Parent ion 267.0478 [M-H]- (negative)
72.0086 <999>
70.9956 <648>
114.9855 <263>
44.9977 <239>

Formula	C8H16N2O4S2
Class	Carboxylic acids and derivatives / Amino acids, peptides, and analogues
Groups	carboxylic acid; primary amine
Smiles	NC(CCSSCCC(N)C(=O)O)C(=O)O
Reported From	Homo sapiens
Instrument	Orbitrap ID-X
Collision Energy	NCE 60
